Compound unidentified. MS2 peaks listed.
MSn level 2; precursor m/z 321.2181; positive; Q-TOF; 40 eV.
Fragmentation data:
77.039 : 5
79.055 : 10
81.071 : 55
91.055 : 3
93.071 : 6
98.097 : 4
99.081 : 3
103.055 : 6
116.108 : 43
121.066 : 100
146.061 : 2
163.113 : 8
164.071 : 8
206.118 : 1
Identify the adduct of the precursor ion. [M+H]+. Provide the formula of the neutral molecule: C18H28N2O3. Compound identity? 3-[(1S,3R)-3-(hydroxymethyl)cyclopentyl]-1-{2-[4-(propan-2-yloxy)phenyl]ethyl}urea. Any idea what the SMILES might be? c1cc(OC(C)C)ccc1CCNC(=O)NC1CCC(CO)C1.
